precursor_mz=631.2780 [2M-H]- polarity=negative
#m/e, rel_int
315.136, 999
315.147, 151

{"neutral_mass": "316.1423", "formula": "C17H20N2O4", "fragments": "315.136 C17H19N2O4-", "instrument": "Bruker timsTOF Pro 2", "collision_energy": "20 eV", "ccs": "242.1"}
